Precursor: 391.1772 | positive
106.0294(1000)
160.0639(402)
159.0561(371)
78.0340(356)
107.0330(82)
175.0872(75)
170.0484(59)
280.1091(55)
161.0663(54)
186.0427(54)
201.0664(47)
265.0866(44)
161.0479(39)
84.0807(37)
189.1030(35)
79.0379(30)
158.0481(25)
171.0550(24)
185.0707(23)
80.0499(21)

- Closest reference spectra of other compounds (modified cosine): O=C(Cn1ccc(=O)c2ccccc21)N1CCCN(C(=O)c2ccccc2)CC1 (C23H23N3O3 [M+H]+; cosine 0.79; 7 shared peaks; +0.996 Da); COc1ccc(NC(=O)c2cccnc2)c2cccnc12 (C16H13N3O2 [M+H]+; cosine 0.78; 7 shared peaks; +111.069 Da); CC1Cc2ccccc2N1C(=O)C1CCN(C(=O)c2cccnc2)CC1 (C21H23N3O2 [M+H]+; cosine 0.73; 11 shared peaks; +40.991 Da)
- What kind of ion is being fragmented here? [M+H]+
- Exact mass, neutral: 390.1692
- Formulas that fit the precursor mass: C11H25ClF2N8O3 (-1.8 ppm), C22H22N4O3 (+1.9 ppm), C16H33Cl2FN2OS (+6.3 ppm), C13H25F3N4O6 (-6.9 ppm), C15H27FN6OS2 (+7.0 ppm); 111 CHNOPSFCl formulas within 10 ppm
- What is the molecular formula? C22H22N4O3
- Composition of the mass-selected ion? C22H23N4O3+
- Main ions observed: 280.1091 C16H14N3O2+, 186.0427 C10H6N2O2+, 175.0872 C10H11N2O+, 170.0484 C10H6N2O+, 160.0639 C9H8N2O+, 159.0561 C9H7N2O+, 106.0294 C6H4NO+, 78.0340 C5H4N+
- Suggested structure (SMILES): COc1ccc(NC(=O)C2CCCCN2C(=O)c2cccnc2)c2cccnc12
- Compound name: N-(8-methoxyquinolin-5-yl)-1-(pyridine-3-carbonyl)piperidine-2-carboxamide
- Which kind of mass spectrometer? Bruker timsTOF Pro 2
- Collision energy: 60 eV
- Collision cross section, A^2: 196.9
